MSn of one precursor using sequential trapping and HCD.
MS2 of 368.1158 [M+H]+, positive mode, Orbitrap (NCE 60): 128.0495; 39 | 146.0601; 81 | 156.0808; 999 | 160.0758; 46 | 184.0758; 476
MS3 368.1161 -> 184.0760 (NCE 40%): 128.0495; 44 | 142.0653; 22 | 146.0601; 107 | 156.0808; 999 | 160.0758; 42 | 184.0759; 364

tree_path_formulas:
C20H19ClN3O2+ -(C8H9ClN2O)-> C12H10NO+
{"formula": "C20H18ClN3O2", "smiles": "O=C(CCc1ccc2ccccc2n1)NCC(=O)Nc1ccc(Cl)cc1", "name": "N-{[(4-chlorophenyl)carbamoyl]methyl}-3-(quinolin-2-yl)propanamide"}
